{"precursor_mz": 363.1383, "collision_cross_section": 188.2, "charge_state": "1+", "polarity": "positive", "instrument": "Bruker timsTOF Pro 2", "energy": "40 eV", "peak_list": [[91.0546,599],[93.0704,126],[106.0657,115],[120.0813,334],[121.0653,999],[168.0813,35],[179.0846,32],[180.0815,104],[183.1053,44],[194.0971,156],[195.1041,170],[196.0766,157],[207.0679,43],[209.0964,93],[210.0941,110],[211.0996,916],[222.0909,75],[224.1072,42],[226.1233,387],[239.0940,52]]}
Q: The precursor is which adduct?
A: [M+H]+
Q: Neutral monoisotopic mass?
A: 362.1300
Q: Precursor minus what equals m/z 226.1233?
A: C3H7NO3S
Q: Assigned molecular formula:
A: C18H22N2O4S
Q: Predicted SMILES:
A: COc1ccccc1CC(=O)Nc1cc(S(=O)(=O)N(C)C)ccc1C
